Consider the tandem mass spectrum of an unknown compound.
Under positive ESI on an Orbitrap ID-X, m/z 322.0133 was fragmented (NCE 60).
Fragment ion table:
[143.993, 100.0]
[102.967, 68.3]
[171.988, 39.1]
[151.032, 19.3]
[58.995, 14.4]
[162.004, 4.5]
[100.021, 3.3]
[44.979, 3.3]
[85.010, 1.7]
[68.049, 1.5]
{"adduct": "[M+H]+", "formula": "C13H11N3OS3", "smiles": "Cc1csc(SCC(=O)Nc2nc3ccccc3s2)n1"}
